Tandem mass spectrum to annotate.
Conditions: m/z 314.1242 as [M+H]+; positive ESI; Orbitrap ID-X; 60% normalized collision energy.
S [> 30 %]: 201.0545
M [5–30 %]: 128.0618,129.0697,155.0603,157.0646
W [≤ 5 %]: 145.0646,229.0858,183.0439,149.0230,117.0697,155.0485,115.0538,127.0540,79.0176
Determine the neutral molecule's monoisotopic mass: 313.1175. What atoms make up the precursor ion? C15H16N5O3+. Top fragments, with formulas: 201.0545 C12H9O3+; 129.0697 C10H9+; 128.0618 C10H8+. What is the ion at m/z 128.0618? C10H8+. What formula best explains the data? C15H15N5O3. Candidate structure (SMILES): CCOC(=O)c1ccc(-c2ccc(CNc3nn[nH]n3)o2)cc1.
